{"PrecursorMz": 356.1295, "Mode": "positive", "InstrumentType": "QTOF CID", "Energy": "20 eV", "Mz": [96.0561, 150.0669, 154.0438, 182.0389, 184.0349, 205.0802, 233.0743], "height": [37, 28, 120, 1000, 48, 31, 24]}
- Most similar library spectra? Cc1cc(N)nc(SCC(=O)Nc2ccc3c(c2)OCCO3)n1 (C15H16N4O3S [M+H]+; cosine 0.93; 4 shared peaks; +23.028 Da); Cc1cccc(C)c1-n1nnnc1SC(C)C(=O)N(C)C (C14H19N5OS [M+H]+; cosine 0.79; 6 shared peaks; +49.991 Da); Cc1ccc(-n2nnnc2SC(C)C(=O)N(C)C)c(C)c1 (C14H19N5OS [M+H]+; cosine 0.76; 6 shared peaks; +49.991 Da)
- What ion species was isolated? [M+H]+
- Which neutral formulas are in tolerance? C16H17N7OS (+2.0 ppm), C15H19ClFN5O2 (+3.1 ppm), C13H18ClF4N5 (+10.0 ppm); 78 CHNOPSFCl formulas within 10 ppm
- What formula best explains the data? C16H17N7OS
- Proposed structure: Cc1ccc(-n2nnnc2SC(C)C(=O)Nc2ncccn2)c(C)c1
